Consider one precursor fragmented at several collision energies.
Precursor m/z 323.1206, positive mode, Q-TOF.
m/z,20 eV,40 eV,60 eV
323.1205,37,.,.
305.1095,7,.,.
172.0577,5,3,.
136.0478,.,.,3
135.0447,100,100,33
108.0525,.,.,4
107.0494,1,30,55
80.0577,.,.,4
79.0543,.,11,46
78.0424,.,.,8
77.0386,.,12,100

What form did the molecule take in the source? [M+H]+. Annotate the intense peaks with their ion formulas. 107.0494 C7H7O+, 79.0543 C6H7+, 77.0386 C6H5+. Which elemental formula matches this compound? C16H16F2N2O3. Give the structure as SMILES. Cc1ccc(C(=O)NCc2cccc(OCC(F)F)n2)cc1O.
